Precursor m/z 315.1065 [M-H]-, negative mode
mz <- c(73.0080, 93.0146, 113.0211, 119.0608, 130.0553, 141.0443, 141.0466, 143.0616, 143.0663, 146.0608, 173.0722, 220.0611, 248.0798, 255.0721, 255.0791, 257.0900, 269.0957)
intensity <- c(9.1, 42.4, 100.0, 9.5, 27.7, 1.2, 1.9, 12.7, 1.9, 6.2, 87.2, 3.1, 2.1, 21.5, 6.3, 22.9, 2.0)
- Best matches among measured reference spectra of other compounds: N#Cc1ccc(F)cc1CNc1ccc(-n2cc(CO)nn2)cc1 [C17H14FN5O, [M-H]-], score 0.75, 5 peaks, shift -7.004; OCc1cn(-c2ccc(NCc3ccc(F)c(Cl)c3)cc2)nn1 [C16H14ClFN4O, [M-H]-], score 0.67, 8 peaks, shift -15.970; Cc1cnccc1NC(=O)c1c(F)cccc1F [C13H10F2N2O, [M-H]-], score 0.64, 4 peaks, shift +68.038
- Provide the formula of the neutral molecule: C16H14F2N4O
- Identify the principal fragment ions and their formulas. 143.0616 C9H7N2-; 113.0211 C6H3F2-; 93.0146 C6H2F-
- What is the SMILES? OCc1cn(-c2ccc(NCc3ccc(F)c(F)c3)cc2)nn1
- Structure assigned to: [1-(4-{[(3,4-difluorophenyl)methyl]amino}phenyl)-1H-1,2,3-triazol-4-yl]methanol
- Which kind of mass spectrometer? Bruker timsTOF Pro 2
- Energy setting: stepped 20/40/60 eV
- Collision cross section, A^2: 176.8
